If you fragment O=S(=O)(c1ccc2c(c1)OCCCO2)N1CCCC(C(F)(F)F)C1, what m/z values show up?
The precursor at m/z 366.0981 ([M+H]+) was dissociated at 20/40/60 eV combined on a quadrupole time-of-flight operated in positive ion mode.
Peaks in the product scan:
77.0389:11 91.0549:9 107.0135:63 149.0606:80 165.0552:11 177.0667:10 213.0221:100 366.0986:44
